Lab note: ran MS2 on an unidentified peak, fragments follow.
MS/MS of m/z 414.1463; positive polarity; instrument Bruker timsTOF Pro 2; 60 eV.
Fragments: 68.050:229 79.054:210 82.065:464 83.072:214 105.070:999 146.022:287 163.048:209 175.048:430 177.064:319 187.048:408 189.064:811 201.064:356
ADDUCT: [M+H]+
NEUTRAL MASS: 413.1385
PRECURSOR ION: C19H23F3N3O2S+
FRAGMENTS: 201.064 C9H8F3N2+, 189.064 C8H8F3N2+, 187.048 C8H6F3N2+, 177.064 C7H8F3N2+, 175.048 C7H6F3N2+, 146.022 C6H3F3N+, 105.070 C8H9+, 82.065 C5H8N+
FORMULA: C19H22F3N3O2S
RDBE: 9
SMILES: Cc1ccc(S(=O)(=O)N2CCCN(c3ccc(C(F)(F)F)cn3)CC2)cc1C
